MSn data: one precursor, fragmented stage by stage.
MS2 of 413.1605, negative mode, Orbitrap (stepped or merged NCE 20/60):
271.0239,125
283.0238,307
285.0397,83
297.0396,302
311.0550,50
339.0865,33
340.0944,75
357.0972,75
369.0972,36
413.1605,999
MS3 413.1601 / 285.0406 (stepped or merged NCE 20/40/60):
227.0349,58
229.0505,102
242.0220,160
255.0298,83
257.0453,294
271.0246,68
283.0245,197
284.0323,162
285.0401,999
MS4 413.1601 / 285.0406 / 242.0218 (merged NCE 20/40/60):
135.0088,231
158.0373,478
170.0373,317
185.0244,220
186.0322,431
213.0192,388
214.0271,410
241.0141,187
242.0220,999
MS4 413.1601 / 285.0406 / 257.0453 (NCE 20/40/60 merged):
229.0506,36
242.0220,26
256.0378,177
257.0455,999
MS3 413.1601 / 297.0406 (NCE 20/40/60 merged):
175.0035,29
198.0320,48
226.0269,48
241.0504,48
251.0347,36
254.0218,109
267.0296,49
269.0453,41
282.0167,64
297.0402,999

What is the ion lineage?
C23H25O7-, minus C8H16O gives C15H9O6-, minus C2H3O gives C13H6O5-
C23H25O7-, minus C8H16O gives C15H9O6-, minus CO gives C14H9O5-
C23H25O7-, minus C7H16O gives C16H9O6-
Which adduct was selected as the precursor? [M-H]-
Formula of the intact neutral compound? C23H26O7
Based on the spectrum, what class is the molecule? Organoheterocyclic compounds / Benzopyrans
What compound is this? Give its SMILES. c12c(O)c(CC=C(C)C)c(O)cc1oc1cc(O)c(O)c(CCC(C)(C)O)c1c2=O
Structure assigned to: Garcinone C
Organism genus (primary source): Garcinia
